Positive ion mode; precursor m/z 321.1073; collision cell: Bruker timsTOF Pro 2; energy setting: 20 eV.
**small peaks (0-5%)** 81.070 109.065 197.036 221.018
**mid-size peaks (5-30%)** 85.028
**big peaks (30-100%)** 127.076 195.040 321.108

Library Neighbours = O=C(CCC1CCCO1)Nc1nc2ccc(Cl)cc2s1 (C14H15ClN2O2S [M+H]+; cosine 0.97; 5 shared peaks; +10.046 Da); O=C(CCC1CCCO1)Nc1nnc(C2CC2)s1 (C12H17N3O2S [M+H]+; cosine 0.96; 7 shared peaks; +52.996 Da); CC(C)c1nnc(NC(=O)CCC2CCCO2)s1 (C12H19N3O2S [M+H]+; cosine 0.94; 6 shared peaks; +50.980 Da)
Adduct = [M+H]+
Neutral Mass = 320.0995
Formula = C16H17FN2O2S
Fragments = 195.040 C9H8FN2S+; 127.076 C7H11O2+; 85.028 C4H5O2+
Smiles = O=C(CCC1CCCO1)Nc1nc(-c2cccc(F)c2)cs1
Name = N-[4-(3-fluorophenyl)-1,3-thiazol-2-yl]-3-(oxolan-2-yl)propanamide
